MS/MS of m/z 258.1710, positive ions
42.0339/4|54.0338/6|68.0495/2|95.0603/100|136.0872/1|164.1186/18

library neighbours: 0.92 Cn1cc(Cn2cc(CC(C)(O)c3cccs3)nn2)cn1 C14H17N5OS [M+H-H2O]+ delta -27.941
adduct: [M+H]+
neutral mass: 257.1640
candidate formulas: C14H19N5 (-1.3 ppm), C13H23NO4 (+3.9 ppm)
formula: C14H19N5
groups: pyrazole; pyrimidine
smiles: Cc1nc2c(c(NCc3cnn(C)c3)n1)CCCC2
name: 2-methyl-N-[(1-methyl-1H-pyrazol-4-yl)methyl]-5,6,7,8-tetrahydroquinazolin-4-amine
instrument: Orbitrap ID-X
collision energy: 60% (normalized)
